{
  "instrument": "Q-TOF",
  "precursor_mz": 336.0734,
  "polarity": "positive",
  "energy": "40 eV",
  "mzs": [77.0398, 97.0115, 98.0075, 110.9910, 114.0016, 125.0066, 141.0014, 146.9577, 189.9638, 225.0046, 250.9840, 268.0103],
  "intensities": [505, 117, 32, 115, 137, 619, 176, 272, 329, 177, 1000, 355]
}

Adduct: [M+H]+
Neutral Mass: 335.0650
Precursor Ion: C16H18NO3S2+
Fragments: 250.9840 C11H7O3S2+, 125.0066 C6H5OS+, 77.0398 C6H5+
Formula: C16H17NO3S2
Name: 5-(benzenesulfonyl)-N-cyclopentylthiophene-2-carboxamide
Smiles: O=C(NC1CCCC1)c1ccc(S(=O)(=O)c2ccccc2)s1
